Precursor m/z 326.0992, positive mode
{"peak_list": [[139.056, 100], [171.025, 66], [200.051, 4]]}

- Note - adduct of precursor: [M+H]+
- Which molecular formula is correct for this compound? C16H14F3NO3
- Annotated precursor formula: C16H15F3NO3+
- Annotated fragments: 171.025 C8H5F2O2+, 139.056 C8H8FO+
- Substructure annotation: amide; methoxy; benzene ring; aryl fluoride
- Enter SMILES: COc1ccc(CNC(=O)c2ccccc2OC(F)F)c(F)c1
- Instrument: Bruker timsTOF Pro 2
- Energy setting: 20 eV
- Collision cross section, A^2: 243.6
